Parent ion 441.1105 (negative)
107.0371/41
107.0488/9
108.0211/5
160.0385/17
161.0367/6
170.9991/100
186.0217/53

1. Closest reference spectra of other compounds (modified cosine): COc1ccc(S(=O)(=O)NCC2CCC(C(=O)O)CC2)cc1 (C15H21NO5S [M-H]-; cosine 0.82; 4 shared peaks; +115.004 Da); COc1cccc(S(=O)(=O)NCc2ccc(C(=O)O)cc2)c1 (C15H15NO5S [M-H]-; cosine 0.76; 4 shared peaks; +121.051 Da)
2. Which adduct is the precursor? [M-H]-
3. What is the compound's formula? C20H21F3N2O4S
4. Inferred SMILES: COc1ccc(S(=O)(=O)N2CCC(C(=O)Nc3ccc(C(F)(F)F)cc3)CC2)cc1
5. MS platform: Bruker timsTOF Pro 2
6. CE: 60 eV
7. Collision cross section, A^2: 211.1
